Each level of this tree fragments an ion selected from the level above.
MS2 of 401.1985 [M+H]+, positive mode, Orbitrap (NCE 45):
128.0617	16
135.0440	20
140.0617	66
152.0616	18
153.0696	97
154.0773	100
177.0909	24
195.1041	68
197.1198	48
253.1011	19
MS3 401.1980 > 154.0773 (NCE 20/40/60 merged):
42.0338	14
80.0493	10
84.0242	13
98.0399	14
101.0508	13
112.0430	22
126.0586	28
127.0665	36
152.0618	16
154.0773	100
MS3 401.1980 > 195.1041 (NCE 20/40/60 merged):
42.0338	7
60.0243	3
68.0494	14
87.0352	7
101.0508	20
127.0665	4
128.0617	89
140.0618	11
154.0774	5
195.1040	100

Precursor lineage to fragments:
C21H26FN4O3+ -(C14H17NO3)-> C7H9FN3+
C21H26FN4O3+ -(C12H14O3)-> C9H12FN4+
Which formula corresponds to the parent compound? C21H25FN4O3. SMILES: Cc1ncnc(N2CCN(C(=O)COc3cccc4c3OC(C)(C)C4)CC2)c1F.
